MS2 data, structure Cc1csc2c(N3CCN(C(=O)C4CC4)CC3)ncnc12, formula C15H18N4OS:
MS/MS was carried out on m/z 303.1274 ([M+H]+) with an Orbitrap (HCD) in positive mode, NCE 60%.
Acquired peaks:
#m/z (Th)	Relative intensity	assignment
41.038	0.06	C3H5+
56.049	0.19	C3H6N+
67.054	0.12
69.033	0.39	C4H5O+
70.065	0.21	C4H8N+
71.060	0.09
79.054	0.05
94.065	0.05	C6H8N+
95.049	0.09	C6H7O+
96.080	0.12	C6H10N+
138.091	0.70	C8H12NO+
151.032	0.08	C7H7N2S+
165.048	0.43
166.043	0.13	C7H8N3S+
192.059	1.00	C9H10N3S+
235.102	0.28	C11H15N4S+
